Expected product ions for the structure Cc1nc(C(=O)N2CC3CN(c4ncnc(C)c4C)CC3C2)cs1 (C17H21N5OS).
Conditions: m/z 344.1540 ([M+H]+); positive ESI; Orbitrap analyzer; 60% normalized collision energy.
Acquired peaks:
x = 144.0113, abundance = 100
x = 126.0006, abundance = 31
x = 174.1028, abundance = 10
x = 136.0868, abundance = 8
x = 109.0758, abundance = 6
x = 344.1551, abundance = 5
x = 44.0493, abundance = 4
x = 128.0162, abundance = 4
